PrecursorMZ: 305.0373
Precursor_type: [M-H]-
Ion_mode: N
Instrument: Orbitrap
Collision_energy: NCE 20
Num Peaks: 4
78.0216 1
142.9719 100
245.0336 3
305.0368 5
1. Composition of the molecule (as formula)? C12H11ClN6S
2. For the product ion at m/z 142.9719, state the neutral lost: C6H6N6
3. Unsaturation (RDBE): 10
4. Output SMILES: Clc1ccc(SCCNc2ccc3nnnn3n2)cc1
